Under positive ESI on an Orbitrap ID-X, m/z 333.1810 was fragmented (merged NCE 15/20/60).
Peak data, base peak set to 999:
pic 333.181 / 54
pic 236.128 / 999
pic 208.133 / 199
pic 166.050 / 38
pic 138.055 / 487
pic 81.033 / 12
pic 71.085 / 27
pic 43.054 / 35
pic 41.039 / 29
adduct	[M+H]+
neutral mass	332.1736
precursor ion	C18H25N2O4+
formula	C18H24N2O4
smiles	Cc1c(OCC(=O)NCc2ccco2)c(=O)ccn1CCC(C)C
